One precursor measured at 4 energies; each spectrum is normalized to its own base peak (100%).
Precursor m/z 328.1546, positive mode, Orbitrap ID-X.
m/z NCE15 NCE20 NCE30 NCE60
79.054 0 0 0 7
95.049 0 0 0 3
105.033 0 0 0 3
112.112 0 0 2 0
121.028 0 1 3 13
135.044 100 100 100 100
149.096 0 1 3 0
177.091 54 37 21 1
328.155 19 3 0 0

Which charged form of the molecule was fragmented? [M+H]+
Which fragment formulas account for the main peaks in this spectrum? 177.091 C11H13O2+; 135.044 C8H7O2+; 121.028 C7H5O2+
Which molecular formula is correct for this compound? C19H21NO4
What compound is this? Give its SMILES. CCCCOc1ccc(C(=O)NCc2ccc3c(c2)OCO3)cc1
